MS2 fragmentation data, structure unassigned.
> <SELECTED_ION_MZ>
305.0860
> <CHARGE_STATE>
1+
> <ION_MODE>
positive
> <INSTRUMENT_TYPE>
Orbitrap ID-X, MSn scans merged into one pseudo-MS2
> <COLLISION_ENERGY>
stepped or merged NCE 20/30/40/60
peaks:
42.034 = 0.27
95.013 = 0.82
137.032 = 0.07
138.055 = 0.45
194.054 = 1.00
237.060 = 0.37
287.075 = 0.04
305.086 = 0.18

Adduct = [M+H]+
Formula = C11H11F3N4O3
Smiles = Cn1c(C(F)(F)F)nn(CCNC(=O)c2ccco2)c1=O
